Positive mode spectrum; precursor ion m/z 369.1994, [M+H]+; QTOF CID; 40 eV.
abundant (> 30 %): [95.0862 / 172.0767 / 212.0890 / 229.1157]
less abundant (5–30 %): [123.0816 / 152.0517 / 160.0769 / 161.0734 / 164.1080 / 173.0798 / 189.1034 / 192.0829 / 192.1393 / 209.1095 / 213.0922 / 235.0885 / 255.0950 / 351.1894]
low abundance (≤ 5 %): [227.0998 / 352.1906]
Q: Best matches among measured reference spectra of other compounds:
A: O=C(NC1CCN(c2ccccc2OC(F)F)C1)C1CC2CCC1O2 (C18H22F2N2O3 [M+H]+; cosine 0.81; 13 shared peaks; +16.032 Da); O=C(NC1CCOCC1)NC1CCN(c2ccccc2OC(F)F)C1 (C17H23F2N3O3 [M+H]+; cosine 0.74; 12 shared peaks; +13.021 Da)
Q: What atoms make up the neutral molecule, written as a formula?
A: C19H26F2N2O3
Q: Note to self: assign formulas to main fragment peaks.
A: 351.1894 C19H25F2N2O2+, 255.0950 C12H13F2N2O2+, 229.1157 C11H15F2N2O+, 227.0998 C11H13F2N2O+, 212.0890 C11H12F2NO+, 95.0862 C7H11+
Q: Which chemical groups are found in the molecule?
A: amide, alcohol, aniline nitrogen, benzene ring, pyrrolidine
Q: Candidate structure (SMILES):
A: O=C(CC1(O)CCCCC1)NC1CCN(c2ccccc2OC(F)F)C1
